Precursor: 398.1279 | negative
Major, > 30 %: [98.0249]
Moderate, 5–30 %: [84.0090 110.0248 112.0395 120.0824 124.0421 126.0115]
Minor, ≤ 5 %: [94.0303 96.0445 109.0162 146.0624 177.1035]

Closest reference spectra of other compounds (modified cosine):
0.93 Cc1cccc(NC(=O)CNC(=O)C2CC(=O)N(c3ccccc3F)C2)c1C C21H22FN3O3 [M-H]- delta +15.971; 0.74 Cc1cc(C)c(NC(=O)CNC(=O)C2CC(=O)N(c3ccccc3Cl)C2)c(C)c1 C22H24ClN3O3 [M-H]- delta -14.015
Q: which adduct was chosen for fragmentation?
[M-H]-
Determine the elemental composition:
C21H22ClN3O3
Elemental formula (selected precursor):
C21H21ClN3O3-
Structural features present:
amide; lactam; benzene ring; aryl chloride
SMILES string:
Cc1cccc(C)c1NC(=O)CNC(=O)C1CC(=O)N(c2ccc(Cl)cc2)C1
Instrument:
Bruker timsTOF Pro 2
Collision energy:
60 eV
Collision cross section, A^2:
204.8
